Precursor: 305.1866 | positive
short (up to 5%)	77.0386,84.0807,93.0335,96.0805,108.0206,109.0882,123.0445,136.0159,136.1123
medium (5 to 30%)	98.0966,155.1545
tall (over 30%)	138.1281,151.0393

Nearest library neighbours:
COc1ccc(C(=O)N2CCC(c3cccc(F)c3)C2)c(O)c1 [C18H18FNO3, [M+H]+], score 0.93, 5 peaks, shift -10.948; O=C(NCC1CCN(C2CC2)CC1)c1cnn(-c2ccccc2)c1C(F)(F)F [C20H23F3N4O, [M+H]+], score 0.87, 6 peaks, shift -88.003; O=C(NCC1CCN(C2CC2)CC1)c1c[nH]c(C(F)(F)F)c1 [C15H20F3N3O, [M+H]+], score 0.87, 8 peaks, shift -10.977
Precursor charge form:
[M+H]+
Mass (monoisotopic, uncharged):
304.1787
Candidate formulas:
C17H24N2O3 (+2.1 ppm), C15H29O4P (-3.4 ppm), C15H21FN6 (-6.1 ppm), C14H28N2O3S (-9.0 ppm); 15 CHNOPSFCl formulas within 10 ppm
Give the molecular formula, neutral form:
C17H24N2O3
Sum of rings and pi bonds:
7
Substructure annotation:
amide; phenol; methoxy; tertiary amine; benzene ring; piperidine
Structural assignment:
N1(C2CC2)CCC(CNC(=O)c2cccc(OC)c2O)CC1
Instrument:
Bruker timsTOF Pro 2
CE:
40 eV
Collision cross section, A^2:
171.8
